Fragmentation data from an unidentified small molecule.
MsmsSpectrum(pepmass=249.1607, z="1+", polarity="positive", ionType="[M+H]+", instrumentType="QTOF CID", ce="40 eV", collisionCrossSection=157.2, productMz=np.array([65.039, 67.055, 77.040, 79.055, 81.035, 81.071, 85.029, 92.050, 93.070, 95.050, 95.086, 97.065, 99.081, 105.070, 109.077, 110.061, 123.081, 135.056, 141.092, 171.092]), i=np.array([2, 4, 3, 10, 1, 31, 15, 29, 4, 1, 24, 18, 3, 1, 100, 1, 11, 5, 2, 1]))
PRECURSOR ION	C14H21N2O2+
FORMULA	C14H20N2O2
GROUPS	amide, pyridine
SMILES	Cc1ccc(NC(=O)CCC2CCCCO2)nc1
